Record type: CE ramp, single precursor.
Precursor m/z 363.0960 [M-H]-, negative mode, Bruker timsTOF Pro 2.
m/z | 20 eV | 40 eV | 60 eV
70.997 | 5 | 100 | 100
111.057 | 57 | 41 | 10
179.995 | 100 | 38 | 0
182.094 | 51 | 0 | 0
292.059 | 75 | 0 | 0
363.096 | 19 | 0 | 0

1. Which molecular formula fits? C16H20N4O2S2
2. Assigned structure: CCNC(=O)N1CCC(NC(=O)c2sc(-c3ccsc3)nc2C)C1
